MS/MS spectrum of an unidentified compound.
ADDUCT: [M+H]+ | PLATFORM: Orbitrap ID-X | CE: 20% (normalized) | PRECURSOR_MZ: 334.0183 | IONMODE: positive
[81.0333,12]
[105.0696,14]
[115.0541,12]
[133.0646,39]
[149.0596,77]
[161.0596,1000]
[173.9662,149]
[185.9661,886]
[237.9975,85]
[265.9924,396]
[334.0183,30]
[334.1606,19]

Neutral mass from [M+H]+: 334.0183 - 1.0073 = 333.0110 Da.
Elemental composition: C14H12BrN3O2, -0.8 ppm, RDBE 10.
Main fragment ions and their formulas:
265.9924 C10H9BrN3O+, loss of C4H4O
237.9975 C9H9BrN3+, loss of C5H4O2
185.9661 C5H5BrN3+, loss of C9H8O2
173.9662 C4H5BrN3+, loss of C10H8O2
161.0596 C10H9O2+, loss of C4H4BrN3
149.0596 C9H9O2+, loss of C5H4BrN3
133.0646 C9H9O+, loss of C5H4BrN3O
Substructure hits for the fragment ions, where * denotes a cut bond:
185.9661 *CNc1ncc(Br)cn1
173.9662 *Nc1ncc(Br)cn1
161.0596 *CC(c1ccco1)c1ccco1
149.0596 *C(c1ccco1)c1ccco1
The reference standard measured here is N-[2,2-Bis(furan-2-yl)ethyl]-5-bromopyrimidin-2-amine, C14H12BrN3O2, Brc1cnc(NCC(c2ccco2)c2ccco2)nc1.
